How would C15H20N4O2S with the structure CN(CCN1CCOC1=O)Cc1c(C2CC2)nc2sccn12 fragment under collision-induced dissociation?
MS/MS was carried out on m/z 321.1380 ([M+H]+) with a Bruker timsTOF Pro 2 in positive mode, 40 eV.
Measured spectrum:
strong (>30%): 114.0554 177.0490
medium (5-30%): 70.0662 104.0493 111.0017 136.0215 150.0378 157.0987 165.0485
weak (<5%): 92.0500 93.0578 117.0580 144.0678 144.0711 162.0247 179.0427
